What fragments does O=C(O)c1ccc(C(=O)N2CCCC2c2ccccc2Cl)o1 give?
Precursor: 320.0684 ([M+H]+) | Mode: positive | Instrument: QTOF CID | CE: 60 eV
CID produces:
Weak [0-5%] | 99.000,102.047 [C8H6+]
Medium [5-30%] | 127.055 [C10H7+],89.039 [C7H5+]
Strong [30-100%] | 139.004 [C6H3O4+],129.071 [C10H9+],125.016 [C7H6Cl+],115.055 [C9H7+],95.014 [C5H3O2+],128.063 [C10H8+],130.078 [C10H10+]
Ion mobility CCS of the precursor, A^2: 168.3
